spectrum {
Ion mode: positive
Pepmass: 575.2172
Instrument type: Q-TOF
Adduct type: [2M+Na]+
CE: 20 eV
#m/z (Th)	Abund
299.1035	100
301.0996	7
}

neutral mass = 276.1144
formula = C11H20N2O4S
fragments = 299.1035 C11H20N2NaO4S+
